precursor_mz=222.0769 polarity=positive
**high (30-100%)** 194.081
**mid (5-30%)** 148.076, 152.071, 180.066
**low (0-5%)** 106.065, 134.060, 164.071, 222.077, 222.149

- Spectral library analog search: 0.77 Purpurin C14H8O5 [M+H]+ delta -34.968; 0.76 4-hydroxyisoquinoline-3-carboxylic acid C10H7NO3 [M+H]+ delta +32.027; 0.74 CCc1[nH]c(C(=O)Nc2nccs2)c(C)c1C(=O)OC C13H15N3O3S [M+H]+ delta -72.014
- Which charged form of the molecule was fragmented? [M+H-H2O]+
- MONOISOTOPIC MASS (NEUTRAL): 239.0794
- Formula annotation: C11H13NO5
- Identify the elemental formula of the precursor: C11H12NO4+
- What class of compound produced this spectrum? Carbonyl compounds
- SMILES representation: C(C)(=O)c1[nH]cc(CCC(=O)O)c1CC(=O)O
- MS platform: Orbitrap ID-X
- Energy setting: NCE 20%
